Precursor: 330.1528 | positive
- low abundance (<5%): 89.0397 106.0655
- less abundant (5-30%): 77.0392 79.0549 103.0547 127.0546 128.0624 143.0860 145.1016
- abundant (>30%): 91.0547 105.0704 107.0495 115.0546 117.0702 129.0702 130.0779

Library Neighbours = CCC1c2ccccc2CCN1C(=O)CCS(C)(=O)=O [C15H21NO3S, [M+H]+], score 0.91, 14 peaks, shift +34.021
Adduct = [M+H]+
Candidate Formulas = C10H25FN5O2PS (+1.4 ppm), C19H23NO2S (+1.7 ppm), C11H19N7O5 (+2.3 ppm); 45 CHNOPSFCl formulas within 10 ppm
Formula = C19H23NO2S
Precursor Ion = C19H24NO2S+
Fragments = 130.0779 C10H10+; 117.0702 C9H9+; 115.0546 C9H7+; 105.0704 C8H9+; 91.0547 C7H7+
Diagnostic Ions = 91.0547 = benzyl/tropylium; 77.0392 = phenyl
Rdbe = 9
Smiles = CS(=O)(=O)c1ccc(CNC2CCc3ccccc3CC2)cc1
Name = N-[(4-methanesulfonylphenyl)methyl]-6,7,8,9-tetrahydro-5H-benzo[7]annulen-7-amine
Instrument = Bruker timsTOF Pro 2
Collision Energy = 60 eV
Ccs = 182.0
